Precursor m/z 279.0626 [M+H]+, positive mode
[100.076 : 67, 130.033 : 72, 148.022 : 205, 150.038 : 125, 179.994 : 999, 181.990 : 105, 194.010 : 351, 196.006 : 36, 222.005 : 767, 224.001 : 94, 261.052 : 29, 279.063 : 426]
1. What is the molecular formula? C13H14N2OS2
2. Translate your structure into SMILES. c12ccccc1nc(CSCC(=O)NCC=C)s2
3. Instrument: Bruker timsTOF Pro 2
4. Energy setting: 20 eV
5. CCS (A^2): 160.7
